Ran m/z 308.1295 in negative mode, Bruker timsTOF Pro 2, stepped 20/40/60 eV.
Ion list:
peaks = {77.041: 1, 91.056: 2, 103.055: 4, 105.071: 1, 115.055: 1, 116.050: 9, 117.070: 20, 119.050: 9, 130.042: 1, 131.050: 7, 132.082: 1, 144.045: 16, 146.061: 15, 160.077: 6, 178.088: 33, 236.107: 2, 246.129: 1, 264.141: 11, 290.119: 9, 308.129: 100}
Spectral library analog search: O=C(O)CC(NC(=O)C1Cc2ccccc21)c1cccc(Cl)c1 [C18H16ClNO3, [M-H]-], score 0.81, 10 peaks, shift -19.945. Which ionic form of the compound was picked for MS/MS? [M-H]-. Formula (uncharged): C19H19NO3. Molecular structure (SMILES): C(CC(=O)O)C(NC(=O)C1Cc2ccccc21)c1ccccc1. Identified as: 4-({bicyclo[4.2.0]octa-1,3,5-trien-7-yl}formamido)-4-phenylbutanoic acid.
